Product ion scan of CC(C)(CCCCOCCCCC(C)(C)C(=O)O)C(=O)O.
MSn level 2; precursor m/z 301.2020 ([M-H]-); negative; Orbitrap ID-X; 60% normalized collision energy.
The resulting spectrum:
159.102 100
113.097 82
141.092 43
